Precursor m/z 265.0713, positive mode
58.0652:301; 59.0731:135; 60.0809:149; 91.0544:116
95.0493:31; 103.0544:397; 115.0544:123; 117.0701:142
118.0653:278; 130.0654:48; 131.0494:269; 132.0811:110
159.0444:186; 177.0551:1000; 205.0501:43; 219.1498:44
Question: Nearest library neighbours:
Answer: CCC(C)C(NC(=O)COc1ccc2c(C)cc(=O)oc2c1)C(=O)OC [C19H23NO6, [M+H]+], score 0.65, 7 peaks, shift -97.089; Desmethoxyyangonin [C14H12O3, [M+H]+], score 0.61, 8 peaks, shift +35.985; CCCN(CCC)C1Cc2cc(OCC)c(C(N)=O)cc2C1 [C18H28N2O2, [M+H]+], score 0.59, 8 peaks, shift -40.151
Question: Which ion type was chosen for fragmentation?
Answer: [M+H]+
Question: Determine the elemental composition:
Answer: C13H12O6
Question: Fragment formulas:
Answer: 177.0551 C10H9O3+; 159.0444 C10H7O2+; 131.0494 C9H7O+
Question: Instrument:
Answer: Orbitrap ID-X
Question: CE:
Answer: NCE 60%
